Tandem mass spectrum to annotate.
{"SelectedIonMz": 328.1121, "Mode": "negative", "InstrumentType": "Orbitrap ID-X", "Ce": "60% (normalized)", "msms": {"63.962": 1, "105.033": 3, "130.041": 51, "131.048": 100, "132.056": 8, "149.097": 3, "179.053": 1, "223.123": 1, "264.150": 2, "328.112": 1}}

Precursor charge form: [M-H]-. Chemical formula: C17H19N3O2S. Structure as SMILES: Cc1cc(C)c(C)c(S(=O)(=O)Nc2ccn3nccc3c2)c1C.
